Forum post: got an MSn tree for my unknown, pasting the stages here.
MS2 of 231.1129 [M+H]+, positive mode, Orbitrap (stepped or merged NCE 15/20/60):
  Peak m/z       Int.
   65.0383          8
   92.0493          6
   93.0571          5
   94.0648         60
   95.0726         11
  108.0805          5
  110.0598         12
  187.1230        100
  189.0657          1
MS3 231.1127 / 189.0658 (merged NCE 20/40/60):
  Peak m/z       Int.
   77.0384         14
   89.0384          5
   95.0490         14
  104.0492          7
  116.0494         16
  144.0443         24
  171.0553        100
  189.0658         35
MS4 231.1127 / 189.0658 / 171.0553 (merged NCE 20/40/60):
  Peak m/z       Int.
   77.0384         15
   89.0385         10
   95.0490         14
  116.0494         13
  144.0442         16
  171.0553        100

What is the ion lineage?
C13H15N2O2+, minus C3H6 gives C10H9N2O2+, minus H2O gives C10H7N2O+
Predicted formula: C13H14N2O2
Q: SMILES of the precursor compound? Cc1cc(C(=O)O)c(C)n1Cc1ccccn1
